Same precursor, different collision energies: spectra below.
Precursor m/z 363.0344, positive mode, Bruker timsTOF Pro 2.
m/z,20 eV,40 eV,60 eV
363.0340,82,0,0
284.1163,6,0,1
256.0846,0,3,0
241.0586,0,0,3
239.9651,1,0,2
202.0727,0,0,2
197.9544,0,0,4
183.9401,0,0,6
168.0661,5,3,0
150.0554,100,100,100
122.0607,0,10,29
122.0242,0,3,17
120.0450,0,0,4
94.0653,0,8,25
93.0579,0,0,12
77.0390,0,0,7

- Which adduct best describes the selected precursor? [M+H]+
- Formula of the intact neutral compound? C16H15BrN2O3
- Can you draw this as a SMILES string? O=C(c1coc(C2CCC2)n1)N1CCOc2c(Br)cccc21
